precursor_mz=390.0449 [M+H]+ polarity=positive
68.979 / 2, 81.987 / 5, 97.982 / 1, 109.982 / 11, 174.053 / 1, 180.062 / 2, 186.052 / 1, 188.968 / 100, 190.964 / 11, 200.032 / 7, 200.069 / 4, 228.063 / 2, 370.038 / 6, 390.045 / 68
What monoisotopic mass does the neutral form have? 389.0367
Write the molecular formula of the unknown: C16H14F3NO3S2
2D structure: CS(=O)(=O)c1cc(C(=O)N2CCCc3c2cccc3C(F)(F)F)cs1
Which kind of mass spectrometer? Bruker timsTOF Pro 2
CE: 20/40/60 eV combined
CCS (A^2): 181.1
